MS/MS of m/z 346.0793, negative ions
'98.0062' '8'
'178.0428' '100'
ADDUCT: [M+Cl]-
NEUTRAL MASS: 311.1092
FORMULA: C17H17N3OS
PRECURSOR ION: C17H17ClN3OS-
SMILES: Cc1sc(-c2ccn[nH]2)cc1NC(=O)CCc1ccccc1
NAME: N-[2-METHYL-5-(1H-PYRAZOL-5-YL)THIOPHEN-3-YL]-3-PHENYLPROPANAMIDE
INSTRUMENT: Orbitrap ID-X
COLLISION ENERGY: NCE 60%
